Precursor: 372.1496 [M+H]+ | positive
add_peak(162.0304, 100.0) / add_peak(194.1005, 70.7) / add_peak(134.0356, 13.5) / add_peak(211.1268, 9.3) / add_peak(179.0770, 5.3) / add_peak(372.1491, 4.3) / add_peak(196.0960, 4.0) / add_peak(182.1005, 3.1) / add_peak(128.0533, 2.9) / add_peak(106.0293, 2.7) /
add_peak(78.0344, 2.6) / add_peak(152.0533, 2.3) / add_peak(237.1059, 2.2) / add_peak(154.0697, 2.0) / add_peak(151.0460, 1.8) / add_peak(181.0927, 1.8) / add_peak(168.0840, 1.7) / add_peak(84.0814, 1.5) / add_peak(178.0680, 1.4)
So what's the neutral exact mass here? 371.1416. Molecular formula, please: C18H21N5O2S. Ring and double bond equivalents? 11. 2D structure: CC(C)c1csc(C2CCCN(C(=O)c3ccc4n[nH]c(=O)n4c3)C2)n1. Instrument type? Bruker timsTOF Pro 2. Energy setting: 40 eV. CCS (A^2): 189.0.
